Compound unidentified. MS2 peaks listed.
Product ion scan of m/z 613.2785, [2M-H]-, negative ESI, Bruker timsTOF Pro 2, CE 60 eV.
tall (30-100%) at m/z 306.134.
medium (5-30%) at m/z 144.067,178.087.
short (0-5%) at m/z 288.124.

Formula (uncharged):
C16H21NO5
Suggested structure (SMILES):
O=C(C(C)c1cccc(OC)c1)N1CCC(O)(C(=O)O)CC1
